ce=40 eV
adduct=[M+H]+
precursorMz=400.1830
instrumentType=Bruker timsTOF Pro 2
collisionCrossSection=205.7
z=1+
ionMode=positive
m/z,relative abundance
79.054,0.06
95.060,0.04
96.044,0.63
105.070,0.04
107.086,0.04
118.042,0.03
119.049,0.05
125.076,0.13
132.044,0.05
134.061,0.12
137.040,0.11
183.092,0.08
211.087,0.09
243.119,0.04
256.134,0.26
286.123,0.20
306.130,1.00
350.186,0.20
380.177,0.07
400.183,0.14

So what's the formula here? C22H23F2N3O2. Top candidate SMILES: O=C(Nc1ccncc1)c1ccc(CNC(=O)C2CCCC3(C2)CC3(F)F)cc1. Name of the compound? 1,1-difluoro-N-({4-[(pyridin-4-yl)carbamoyl]phenyl}methyl)spiro[2.5]octane-5-carboxamide.
